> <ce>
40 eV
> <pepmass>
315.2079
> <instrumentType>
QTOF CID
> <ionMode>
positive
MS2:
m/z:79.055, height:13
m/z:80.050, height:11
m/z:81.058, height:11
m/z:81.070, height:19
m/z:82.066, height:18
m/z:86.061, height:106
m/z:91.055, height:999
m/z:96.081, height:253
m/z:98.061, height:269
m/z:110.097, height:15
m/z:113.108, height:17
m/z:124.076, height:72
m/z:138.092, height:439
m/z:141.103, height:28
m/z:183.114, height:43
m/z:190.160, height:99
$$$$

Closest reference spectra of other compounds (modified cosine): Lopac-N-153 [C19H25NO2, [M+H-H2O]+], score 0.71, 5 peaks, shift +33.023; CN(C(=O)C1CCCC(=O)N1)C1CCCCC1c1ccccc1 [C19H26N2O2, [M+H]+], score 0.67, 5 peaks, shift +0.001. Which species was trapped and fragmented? [M+H]+. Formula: C19H26N2O2. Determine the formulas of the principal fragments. 190.160 C13H20N+, 183.114 C9H15N2O2+, 138.092 C8H12NO+, 124.076 C7H10NO+, 98.061 C5H8NO+, 96.081 C6H10N+, 91.055 C7H7+, 86.061 C4H8NO+. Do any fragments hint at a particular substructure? 91.055 = benzyl/tropylium. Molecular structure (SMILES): CC(CCc1ccccc1)NC(=O)C(C)(C)c1c(C)noc1C.
